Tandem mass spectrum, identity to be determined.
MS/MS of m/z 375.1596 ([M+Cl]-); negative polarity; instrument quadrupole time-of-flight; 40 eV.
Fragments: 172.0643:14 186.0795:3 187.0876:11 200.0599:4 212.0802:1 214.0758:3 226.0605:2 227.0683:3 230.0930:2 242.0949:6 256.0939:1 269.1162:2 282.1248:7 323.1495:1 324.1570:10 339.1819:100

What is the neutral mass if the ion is [M+Cl]-? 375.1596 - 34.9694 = 340.1902 Da.
formula_candidates=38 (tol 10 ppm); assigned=C19H24N4O2; error=+0.8 ppm; rdbe=10
Annotated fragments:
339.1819 C19H23N4O2-, loss of hydrogen chloride (ClH)
324.1570 C18H20N4O2-, loss of CH4Cl
282.1248 C16H16N3O2-, loss of C3H8ClN
187.0876 C11H11N2O-, loss of C8H13ClN2O
Verdict: N-{6-azaspiro[2.5]octan-1-yl}-2-(3-methoxyphenyl)-5-methyl-1H-imidazole-4-carboxamide, formula C19H24N4O2, SMILES COc1cccc(-c2nc(C(=O)NC3CC34CCNCC4)c(C)[nH]2)c1.
